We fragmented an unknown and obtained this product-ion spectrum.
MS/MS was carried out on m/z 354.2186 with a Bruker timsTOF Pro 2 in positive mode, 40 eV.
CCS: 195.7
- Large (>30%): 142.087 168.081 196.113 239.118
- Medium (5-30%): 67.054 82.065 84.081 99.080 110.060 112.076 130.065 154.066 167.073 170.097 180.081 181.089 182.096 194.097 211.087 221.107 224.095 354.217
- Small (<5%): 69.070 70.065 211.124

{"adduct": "[M+H]+", "formula": "C21H27N3O2", "smiles": "COCC1CCN(C(=O)N2CCC(c3ccnc4ccccc34)CC2)C1"}
